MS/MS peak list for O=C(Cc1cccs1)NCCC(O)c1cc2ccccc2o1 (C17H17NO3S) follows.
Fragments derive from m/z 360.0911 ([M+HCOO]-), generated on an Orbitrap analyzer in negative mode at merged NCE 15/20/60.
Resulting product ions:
Mz 44.9977; abundance 100
Mz 314.0853; abundance 85
Mz 140.0169; abundance 32
Mz 41.9980; abundance 17
Mz 117.0340; abundance 17
Mz 190.0865; abundance 8
Mz 196.0429; abundance 5
Mz 173.0600; abundance 3
